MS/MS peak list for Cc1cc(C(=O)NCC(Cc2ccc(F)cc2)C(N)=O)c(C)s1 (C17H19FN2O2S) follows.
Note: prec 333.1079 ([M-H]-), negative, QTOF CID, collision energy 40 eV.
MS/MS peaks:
(70.0292, 3)
(95.0306, 23)
(111.0267, 9)
(111.0298, 7)
(121.0449, 22)
(121.0486, 8)
(124.0626, 2)
(148.0564, 25)
(149.0406, 58)
(154.0332, 8)
(166.0673, 100)
(288.0874, 6)
(288.0925, 4)
Ion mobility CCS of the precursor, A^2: 181.7
